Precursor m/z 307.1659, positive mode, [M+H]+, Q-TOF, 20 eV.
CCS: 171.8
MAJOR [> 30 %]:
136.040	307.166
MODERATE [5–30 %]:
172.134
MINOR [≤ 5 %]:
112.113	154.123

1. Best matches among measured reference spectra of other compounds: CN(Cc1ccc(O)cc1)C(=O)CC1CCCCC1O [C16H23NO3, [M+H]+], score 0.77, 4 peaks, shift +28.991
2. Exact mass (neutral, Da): 306.1580
3. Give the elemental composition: C16H22N2O4
4. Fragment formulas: 172.134 C9H18NO2+, 154.123 C9H16NO+, 136.040 C7H6NO2+, 112.113 C7H14N+
5. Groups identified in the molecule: ester; amide; pyridine; long alkyl chain
6. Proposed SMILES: Cc1ccc(C(=O)OCC(=O)N2CCCCCCC2)c(=O)[nH]1
